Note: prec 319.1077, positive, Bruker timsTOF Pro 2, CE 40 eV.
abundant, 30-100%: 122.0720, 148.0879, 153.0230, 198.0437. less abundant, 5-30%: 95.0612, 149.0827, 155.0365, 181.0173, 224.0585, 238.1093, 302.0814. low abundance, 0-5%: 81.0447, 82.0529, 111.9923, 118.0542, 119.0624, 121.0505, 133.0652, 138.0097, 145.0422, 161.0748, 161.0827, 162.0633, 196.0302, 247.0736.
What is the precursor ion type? [M+H]+
What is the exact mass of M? 318.0996
What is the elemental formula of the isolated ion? C14H16ClN6O+
Formula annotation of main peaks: 198.0437 C8H9ClN3O+; 153.0230 C7H6ClN2+; 122.0720 C6H8N3+
Formula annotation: C14H15ClN6O
In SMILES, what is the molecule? NC(=O)c1cnc(N2CCN(c3cnccn3)CC2)c(Cl)c1
Name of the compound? 5-chloro-6-[4-(pyrazin-2-yl)piperazin-1-yl]pyridine-3-carboxamide
